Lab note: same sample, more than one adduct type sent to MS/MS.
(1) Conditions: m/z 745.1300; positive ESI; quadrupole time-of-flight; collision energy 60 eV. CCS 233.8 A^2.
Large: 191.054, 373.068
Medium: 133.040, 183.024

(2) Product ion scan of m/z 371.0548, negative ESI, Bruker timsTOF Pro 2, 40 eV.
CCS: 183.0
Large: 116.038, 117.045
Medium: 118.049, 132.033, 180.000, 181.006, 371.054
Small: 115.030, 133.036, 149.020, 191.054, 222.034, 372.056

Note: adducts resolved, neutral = 372.0614 from 745.1300 as [2M+H]+, 372.0621 from 371.0548 as [M-H]-.
Composition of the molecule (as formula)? C13H11F3N6O2S
Product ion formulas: from the [M-H]- precursor, 191.054 C6H6F3N4-, 117.045 C7H5N2-, 115.030 C7H3N2-
Proposed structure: O=S(=O)(c1c[nH]c2ncccc12)N1CCn2c(nnc2C(F)(F)F)C1
Can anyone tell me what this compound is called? 7-{1H-pyrrolo[2,3-b]pyridine-3-sulfonyl}-3-(trifluoromethyl)-5H,6H,7H,8H-[1,2,4]triazolo[4,3-a]pyrazine
